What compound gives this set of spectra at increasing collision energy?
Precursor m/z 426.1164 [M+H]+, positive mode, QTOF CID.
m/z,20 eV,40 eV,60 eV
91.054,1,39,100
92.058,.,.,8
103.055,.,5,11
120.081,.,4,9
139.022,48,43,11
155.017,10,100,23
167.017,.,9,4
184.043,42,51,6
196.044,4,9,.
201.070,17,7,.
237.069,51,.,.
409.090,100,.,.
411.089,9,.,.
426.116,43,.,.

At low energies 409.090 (C18H21N2O5S2+) dominates the spectrum; 91.054 (C7H7+) does so at high energies.
1. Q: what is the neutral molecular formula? C18H23N3O5S2
2. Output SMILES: Cc1ccc(S(=O)(=O)NCCC(=O)NCCc2ccc(S(N)(=O)=O)cc2)cc1
